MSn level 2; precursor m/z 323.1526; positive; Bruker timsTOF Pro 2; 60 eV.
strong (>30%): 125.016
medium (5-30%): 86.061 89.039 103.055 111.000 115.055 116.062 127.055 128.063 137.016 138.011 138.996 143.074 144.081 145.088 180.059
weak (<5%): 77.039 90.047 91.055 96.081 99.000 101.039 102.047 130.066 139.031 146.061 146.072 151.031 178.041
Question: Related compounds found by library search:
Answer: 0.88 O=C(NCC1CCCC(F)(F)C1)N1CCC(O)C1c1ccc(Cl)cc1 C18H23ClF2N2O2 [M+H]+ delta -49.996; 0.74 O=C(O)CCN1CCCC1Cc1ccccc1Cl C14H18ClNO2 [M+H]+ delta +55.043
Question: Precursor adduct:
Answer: [M+H]+
Question: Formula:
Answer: C17H23ClN2O2
Question: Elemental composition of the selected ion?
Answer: C17H24ClN2O2+
Question: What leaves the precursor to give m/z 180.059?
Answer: C7H13NO2
Question: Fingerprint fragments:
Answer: 125.016 = chlorobenzyl
Question: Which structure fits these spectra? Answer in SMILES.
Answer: CC1(C)CC(NC(=O)N2CCC(O)C2c2ccc(Cl)cc2)C1
